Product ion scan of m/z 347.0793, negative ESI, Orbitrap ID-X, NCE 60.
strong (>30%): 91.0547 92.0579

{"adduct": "[M+Cl]-", "formula": "C12H17ClN6O2", "groups": "benzene ring, aryl chloride", "smiles": "CCOc1cc(CNn2nnnc2N)cc(Cl)c1OCC"}
